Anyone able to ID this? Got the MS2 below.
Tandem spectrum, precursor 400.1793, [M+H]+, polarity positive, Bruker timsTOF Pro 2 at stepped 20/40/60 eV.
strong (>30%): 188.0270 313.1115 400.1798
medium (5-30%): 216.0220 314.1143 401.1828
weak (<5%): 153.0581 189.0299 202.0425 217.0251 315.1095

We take [M+H]+, so the intact neutral weighs 400.1793 - 1.0073 = 399.1720 Da.
Accurate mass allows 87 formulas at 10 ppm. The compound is C22H26ClN3O2 (+1.7 ppm, 11 rings plus double bonds).
Working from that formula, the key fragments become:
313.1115 C18H18ClN2O+, loss of morpholine (C4H9NO)
216.0220 C12H7ClNO+, loss of C10H20N2O
188.0270 C11H7ClN+, loss of C11H20N2O2
Give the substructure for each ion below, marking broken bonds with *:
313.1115 *CC1CCCCN1C(=O)c1cc(-c2ccccn2)ccc1Cl
216.0220 *C(=O)c1cc(-c2ccccn2)ccc1Cl
188.0270 *c1cc(-c2ccccn2)ccc1Cl
On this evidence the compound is 4-({1-[2-chloro-5-(pyridin-2-yl)benzoyl]piperidin-2-yl}methyl)morpholine (C22H26ClN3O2), SMILES C(C1CCCCN1C(=O)c1cc(-c2ccccn2)ccc1Cl)N1CCOCC1.
